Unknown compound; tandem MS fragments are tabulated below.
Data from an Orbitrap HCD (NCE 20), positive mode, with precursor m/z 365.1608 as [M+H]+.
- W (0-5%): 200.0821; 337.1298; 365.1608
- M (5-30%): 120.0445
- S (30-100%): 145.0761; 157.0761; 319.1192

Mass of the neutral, [M+H]+ basis: 365.1608 - 1.0073 = 364.1535 Da
40 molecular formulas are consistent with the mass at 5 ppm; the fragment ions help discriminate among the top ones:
C20H20N4O3 0.0 ppm, 100%
C13H20N10OS -1.9 ppm, 100%
C15H21ClN8O +2.3 ppm, 100%
C14H21N8O2P +2.8 ppm, 100%
Tie-break: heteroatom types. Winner C20H20N4O3 (0.0 ppm, RDBE 13); runner-up C13H20N10OS needs more element kinds.
Here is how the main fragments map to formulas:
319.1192 C18H15N4O2+, loss of ethanol (C2H6O)
157.0761 C10H9N2+, loss of C10H12N2O3
145.0761 C9H9N2+, loss of C11H12N2O3
120.0445 C7H6NO+, loss of C13H15N3O2
Substructure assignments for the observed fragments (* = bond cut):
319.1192 *C(=O)c1ccc(NC(=O)NCc2ccc(-n3cccn3)cc2)cc1
157.0761 *Cc1ccc(-n2cccn2)cc1
145.0761 *c1ccc(-n2cccn2)cc1
Best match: c1cc(-n2cccn2)ccc1CNC(=O)Nc1ccc(C(=O)OCC)cc1 [C20H20N4O3]
